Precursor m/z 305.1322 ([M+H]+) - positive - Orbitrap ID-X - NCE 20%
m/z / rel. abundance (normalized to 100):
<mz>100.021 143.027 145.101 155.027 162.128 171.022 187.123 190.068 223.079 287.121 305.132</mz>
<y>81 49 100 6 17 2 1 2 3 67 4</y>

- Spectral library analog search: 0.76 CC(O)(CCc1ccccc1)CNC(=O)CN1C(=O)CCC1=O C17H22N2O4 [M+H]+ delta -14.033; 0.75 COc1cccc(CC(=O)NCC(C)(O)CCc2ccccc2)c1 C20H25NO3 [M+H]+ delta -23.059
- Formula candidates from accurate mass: C8H22ClFN6OS (+0.3 ppm), C14H14F2N6 (+0.4 ppm), C24H16 (-0.9 ppm), C16H20N2O2S (+1.2 ppm), C11H23F3N2S2 (-1.8 ppm); 22 CHNOPSFCl formulas within 5 ppm
- Anyone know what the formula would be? C16H20N2O2S
- Which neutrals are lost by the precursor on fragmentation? H2O (water) to 287.121
- Structure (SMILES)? CC(O)(CCc1ccccc1)CNC(=O)Nc1cccs1
